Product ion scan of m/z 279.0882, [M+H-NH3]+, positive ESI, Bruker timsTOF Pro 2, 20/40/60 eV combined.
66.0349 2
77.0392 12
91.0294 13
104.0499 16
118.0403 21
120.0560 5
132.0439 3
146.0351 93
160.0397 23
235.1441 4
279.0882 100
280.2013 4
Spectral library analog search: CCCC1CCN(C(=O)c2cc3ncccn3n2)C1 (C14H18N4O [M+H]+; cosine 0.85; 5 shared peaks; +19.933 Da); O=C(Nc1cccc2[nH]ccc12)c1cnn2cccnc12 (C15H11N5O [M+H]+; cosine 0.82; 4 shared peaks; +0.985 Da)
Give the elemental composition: C15H13N5O2
Which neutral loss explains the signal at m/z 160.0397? C6H5N3
Which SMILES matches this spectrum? C(=O)(Nc1cccc(C)c1C(N)=O)c1cn2cccnc2n1
